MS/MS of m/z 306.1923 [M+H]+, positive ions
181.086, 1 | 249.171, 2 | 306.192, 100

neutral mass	305.1852
formula	C15H23N5O2
rdbe	7
groups	imidazole, pyrimidine
smiles	CCCCCN1CCCn2c1nc1c2c(=O)n(C)c(=O)n1C
instrument	Orbitrap ID-X
collision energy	NCE 20
